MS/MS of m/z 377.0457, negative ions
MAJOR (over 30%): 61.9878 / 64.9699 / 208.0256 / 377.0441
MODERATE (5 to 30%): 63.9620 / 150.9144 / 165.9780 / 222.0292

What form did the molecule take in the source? [M-H]-. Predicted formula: C17H18N2O2S3. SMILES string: S(=O)(=O)(NCc1ccccc1)c1cc(-c2nc(C(C)C)cs2)cs1. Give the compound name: N-BENZYL-4-[4-(PROPAN-2-YL)-1,3-THIAZOL-2-YL]THIOPHENE-2-SULFONAMIDE. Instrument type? Orbitrap ID-X. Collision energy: merged NCE 20/45/60.
